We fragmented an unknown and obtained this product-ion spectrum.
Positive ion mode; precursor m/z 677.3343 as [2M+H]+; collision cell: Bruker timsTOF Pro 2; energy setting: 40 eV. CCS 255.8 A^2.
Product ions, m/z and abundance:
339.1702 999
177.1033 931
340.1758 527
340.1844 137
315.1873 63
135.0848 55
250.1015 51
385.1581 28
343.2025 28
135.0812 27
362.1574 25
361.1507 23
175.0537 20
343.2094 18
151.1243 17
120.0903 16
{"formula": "C20H22N2O3", "smiles": "COc1ccc(CC(=O)N2CC(C)NC(=O)c3ccccc32)c(C)c1"}
